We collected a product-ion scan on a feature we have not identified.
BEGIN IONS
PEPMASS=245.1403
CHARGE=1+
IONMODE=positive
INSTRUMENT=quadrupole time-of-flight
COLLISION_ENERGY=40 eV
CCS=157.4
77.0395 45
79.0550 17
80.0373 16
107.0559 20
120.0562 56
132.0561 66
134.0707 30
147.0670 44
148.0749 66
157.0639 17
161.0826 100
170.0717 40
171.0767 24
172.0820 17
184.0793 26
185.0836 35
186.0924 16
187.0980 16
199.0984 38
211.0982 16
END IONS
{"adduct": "[M+H]+", "formula": "C13H16N4O", "smiles": "Cc1cc2c(N3CC(O)C4(CC4)C3)nccn2n1"}
